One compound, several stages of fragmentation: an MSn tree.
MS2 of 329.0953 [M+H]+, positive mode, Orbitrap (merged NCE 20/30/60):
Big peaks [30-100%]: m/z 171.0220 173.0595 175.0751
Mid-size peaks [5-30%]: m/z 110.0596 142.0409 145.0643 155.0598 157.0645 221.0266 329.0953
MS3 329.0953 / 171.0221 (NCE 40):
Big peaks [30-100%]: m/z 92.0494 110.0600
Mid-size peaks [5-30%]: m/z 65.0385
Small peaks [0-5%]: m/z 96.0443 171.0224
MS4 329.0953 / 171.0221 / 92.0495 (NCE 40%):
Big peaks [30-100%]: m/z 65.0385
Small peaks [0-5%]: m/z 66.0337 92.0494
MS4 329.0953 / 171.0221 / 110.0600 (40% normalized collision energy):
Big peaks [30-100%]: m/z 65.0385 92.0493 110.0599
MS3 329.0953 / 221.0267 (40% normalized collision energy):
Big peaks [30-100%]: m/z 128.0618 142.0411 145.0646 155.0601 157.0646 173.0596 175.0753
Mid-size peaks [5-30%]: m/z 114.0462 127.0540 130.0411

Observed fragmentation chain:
C17H17N2O3S+, minus C11H10O gives C6H7N2O2S+, minus HNO2S gives C6H6N+
C17H17N2O3S+, minus C6H8N2 gives C11H9O3S+
Which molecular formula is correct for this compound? C17H16N2O3S. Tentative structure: COc1ccc(S(=O)(=O)NCc2ccccn2)c2ccccc12.
